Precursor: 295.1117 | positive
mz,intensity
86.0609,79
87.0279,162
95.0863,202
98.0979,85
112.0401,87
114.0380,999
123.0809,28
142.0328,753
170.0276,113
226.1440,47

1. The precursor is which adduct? [M+H-NH3]+
2. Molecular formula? C14H21N3O3S
3. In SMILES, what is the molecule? Cc1sc(=O)n(CC(=O)NC2(C(N)=O)CCCCC2)c1C
4. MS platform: Bruker timsTOF Pro 2
5. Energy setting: 40 eV
6. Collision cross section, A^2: 168.5
